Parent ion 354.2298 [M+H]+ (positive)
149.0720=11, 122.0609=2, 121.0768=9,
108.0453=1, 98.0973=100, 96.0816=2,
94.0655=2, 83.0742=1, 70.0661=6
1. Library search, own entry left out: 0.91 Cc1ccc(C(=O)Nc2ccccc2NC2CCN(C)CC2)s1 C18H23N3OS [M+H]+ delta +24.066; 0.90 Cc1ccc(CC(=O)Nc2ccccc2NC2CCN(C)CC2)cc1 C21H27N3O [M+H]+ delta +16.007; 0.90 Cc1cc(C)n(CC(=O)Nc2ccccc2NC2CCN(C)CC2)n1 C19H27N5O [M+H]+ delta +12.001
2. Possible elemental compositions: C19H32ClN3O (-2.5 ppm), C20H27N5O (+2.7 ppm), C20H35NS2 (+4.1 ppm), C17H31N5OS (-6.8 ppm), C13H32N5O4P (+9.4 ppm); 21 CHNOPSFCl formulas within 10 ppm
3. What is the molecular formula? C20H27N5O
4. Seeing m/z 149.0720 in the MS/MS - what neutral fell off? C12H19N3
5. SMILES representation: CN1CCC(Nc2ccccc2NC(=O)C2CC2c2cnn(C)c2)CC1
6. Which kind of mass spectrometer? Bruker timsTOF Pro 2
7. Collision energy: 40 eV
8. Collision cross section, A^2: 190.9
